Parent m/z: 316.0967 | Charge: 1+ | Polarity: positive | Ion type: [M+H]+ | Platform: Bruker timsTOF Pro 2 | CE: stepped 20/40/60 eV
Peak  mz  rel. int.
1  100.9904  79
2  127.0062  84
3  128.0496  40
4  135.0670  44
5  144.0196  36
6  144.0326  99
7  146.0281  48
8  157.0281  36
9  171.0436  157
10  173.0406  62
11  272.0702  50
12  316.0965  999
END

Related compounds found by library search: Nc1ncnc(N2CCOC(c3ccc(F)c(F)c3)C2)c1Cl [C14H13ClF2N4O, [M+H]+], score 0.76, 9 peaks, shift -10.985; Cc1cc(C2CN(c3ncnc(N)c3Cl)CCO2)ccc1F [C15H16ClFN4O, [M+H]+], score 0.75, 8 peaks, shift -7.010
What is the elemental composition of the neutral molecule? C15H14ClN5O
Composition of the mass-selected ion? C15H15ClN5O+
2D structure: N#Cc1cccc(C2CN(c3ncnc(N)c3Cl)CCO2)c1
